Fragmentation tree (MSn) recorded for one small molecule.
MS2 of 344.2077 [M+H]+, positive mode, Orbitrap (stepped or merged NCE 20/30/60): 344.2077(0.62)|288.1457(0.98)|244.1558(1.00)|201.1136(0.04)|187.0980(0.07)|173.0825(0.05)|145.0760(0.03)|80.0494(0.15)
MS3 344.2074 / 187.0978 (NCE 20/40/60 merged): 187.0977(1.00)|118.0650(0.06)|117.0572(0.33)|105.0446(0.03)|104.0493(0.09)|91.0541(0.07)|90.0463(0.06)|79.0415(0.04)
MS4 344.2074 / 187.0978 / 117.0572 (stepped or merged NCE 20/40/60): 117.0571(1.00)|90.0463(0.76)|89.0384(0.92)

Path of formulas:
C18H26N5O2+, minus C8H15NO2 gives C10H11N4+, minus C2H4N3 gives C8H7N+
Formula: C18H25N5O2
Smiles: CC(C)(C)OC(=O)N1CCCN(c2cc(-c3ccncc3)[nH]n2)CC1
